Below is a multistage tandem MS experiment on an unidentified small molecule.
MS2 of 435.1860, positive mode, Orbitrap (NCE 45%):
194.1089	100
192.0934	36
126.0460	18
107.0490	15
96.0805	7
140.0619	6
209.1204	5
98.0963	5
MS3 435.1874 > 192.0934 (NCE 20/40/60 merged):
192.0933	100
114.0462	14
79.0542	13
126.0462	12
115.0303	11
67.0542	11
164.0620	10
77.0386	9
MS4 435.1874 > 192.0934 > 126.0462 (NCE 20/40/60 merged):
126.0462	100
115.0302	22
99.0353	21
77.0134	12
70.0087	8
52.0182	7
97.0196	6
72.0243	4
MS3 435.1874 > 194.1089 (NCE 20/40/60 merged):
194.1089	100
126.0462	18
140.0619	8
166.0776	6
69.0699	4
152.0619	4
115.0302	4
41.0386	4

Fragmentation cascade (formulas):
C21H28FN4O3S+ -(C11H17NO3S)-> C10H11FN3+ -(C5H6)-> C5H5FN3+
C21H28FN4O3S+ -(C11H15NO3S)-> C10H13FN3+
Precursor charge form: [M+H]+
Empirical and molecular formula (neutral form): C21H27FN4O3S
Structure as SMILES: CC(C)S(=O)(=O)c1ccc(CC(=O)NCC2CCN(c3ncc(F)cn3)CC2)cc1
